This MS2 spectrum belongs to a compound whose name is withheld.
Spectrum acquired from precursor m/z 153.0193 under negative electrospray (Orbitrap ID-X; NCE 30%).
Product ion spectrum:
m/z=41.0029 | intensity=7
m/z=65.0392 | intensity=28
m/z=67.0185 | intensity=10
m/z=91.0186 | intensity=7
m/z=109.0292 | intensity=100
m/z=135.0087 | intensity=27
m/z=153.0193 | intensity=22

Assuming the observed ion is [M-H]-, M is 153.0193 + 1.0073 = 154.0266 Da.
A 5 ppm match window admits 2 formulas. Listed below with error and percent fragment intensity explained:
C7H6O4 -0.2 ppm, 100%
C5H8F2OS +1.2 ppm, 40%
With C7H6O4, the peak at m/z 109.0292 becomes C6H5O2-; with C5H8F2OS it stays unassigned.
Consensus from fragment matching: C7H6O4 (-0.2 ppm error, RDBE 5).
Which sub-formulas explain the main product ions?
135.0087 C7H3O3-, loss of water (H2O)
109.0292 C6H5O2-, loss of carbon dioxide (CO2)
91.0186 C6H3O-, loss of CH2O3
65.0392 C5H5-, loss of C2O4
Biosynthetic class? Shikimates and Phenylpropanoids; Phenolic acids (C6-C1); Simple phenolic acids
Compound: 2,6-DIHYDROXYBENZOIC ACID. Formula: C7H6O4. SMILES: O=C(O)c1c(O)cccc1O.
